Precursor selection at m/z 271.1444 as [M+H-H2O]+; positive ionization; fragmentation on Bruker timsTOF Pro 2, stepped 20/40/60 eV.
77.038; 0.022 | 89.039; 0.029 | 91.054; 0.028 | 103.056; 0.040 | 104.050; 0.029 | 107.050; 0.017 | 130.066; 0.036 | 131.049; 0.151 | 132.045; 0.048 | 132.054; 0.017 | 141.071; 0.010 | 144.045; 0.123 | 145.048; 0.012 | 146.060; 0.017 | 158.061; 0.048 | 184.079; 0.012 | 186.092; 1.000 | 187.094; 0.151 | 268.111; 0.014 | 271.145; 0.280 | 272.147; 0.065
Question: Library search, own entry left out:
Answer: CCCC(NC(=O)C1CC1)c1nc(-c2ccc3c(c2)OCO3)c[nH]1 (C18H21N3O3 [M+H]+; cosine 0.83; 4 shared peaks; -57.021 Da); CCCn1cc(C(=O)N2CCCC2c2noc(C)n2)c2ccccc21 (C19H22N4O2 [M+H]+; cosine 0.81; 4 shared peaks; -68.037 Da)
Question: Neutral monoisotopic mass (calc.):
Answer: 288.1474
Question: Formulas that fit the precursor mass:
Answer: C16H20N2O3 (+1.0 ppm), C12H24F3O2P (+3.8 ppm), C14H19F3N2O (+9.5 ppm); 20 CHNOPSFCl formulas within 10 ppm
Question: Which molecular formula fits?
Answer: C16H20N2O3
Question: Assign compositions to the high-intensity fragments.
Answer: 186.092 C12H12NO+, 144.045 C9H6NO+, 131.049 C9H7O+
Question: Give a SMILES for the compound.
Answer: O=C(NC1CC1)C1CCCN1C(=O)Cc1ccccc1O
Question: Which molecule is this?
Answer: N-cyclopropyl-1-[2-(2-hydroxyphenyl)acetyl]pyrrolidine-2-carboxamide
